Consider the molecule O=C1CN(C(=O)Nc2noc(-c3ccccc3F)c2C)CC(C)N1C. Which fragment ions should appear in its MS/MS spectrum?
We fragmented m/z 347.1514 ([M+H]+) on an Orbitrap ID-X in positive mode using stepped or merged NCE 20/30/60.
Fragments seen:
42.0337	9 = C2H4N+,
58.0649	18 = C3H8N+,
69.0080	3 = C2HN2O+,
69.9920	4,
70.0648	18 = C4H8N+,
72.0805	9 = C4H10N+,
100.0754	2 = C5H10NO+,
101.1070	8 = C5H13N2+,
121.0445	2,
123.0237	19,
127.0863	100 = C6H11N2O+,
129.1019	37 = C6H13N2O+,
148.0555	8 = C9H7FN+,
149.0633	3 = C9H8FN+,
155.0812	7 = C7H11N2O2+,
176.0378	3 = C9H5FN2O+,
219.0566	28 = C11H8FN2O2+,
347.1507	19 = C17H20FN4O3+
